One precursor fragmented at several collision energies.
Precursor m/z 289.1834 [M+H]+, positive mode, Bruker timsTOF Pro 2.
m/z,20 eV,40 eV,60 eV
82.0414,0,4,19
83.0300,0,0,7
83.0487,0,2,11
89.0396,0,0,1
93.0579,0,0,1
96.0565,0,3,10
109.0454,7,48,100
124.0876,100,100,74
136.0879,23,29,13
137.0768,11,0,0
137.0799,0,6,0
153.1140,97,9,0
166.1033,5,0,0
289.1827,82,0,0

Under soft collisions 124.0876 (C6H10N3+) leads; under hard collisions 109.0454 (C7H6F+) leads.
Which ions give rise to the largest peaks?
153.1140 C7H13N4+; 137.0768 C9H10F+; 136.0879 C7H10N3+; 124.0876 C6H10N3+; 109.0454 C7H6F+; 83.0487 C3H5N3+; 82.0414 C3H4N3+
What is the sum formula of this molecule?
C16H21FN4
Canonical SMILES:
CCC(NCc1nnc2n1CCCC2)c1ccccc1F
